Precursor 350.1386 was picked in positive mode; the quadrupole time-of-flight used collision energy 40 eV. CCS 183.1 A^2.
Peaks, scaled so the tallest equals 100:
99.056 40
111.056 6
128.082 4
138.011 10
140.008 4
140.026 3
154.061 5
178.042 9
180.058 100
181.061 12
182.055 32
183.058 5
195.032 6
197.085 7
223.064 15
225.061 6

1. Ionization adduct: [M+H]+
2. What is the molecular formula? C16H20ClN5O2
3. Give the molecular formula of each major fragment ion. 223.064 C11H12ClN2O+, 197.085 C10H14ClN2+, 195.032 C9H8ClN2O+, 180.058 C10H11ClN+, 178.042 C10H9ClN+, 138.011 C7H5ClN+, 111.056 C5H7N2O+, 99.056 C4H7N2O+
4. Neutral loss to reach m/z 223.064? C5H9N3O
5. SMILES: Cc1noc(CCNC(=O)NC2CCN(c3ccc(Cl)cc3)C2)n1
